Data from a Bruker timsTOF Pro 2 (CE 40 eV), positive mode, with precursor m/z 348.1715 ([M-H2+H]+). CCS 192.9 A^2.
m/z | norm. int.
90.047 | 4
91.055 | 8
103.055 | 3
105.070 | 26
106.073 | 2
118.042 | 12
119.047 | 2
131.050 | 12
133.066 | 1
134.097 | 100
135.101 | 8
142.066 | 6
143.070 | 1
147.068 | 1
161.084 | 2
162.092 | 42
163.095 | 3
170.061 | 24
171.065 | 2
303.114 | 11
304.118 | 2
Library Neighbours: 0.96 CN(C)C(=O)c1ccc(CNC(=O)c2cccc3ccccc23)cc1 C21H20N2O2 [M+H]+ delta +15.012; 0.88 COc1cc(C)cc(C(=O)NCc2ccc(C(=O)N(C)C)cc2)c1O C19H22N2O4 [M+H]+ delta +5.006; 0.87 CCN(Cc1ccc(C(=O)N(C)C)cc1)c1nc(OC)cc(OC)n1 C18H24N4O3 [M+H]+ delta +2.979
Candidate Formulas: C15H29Cl2N5 (-0.4 ppm), C14H23N9S (+0.5 ppm), C18H24FN3O3 (-0.8 ppm), C21H23N3O2 (+2.4 ppm), C12H26F3N3O5 (-7.4 ppm); 38 CHNOPSFCl formulas within 10 ppm
Formula: C21H23N3O2
Fragments: 170.061 C11H8NO+, 162.092 C10H12NO+, 134.097 C9H12N+
Smiles: CN(C)C(=O)c1ccc(CNC(=O)c2cccc(N3CC=CC3)c2)cc1
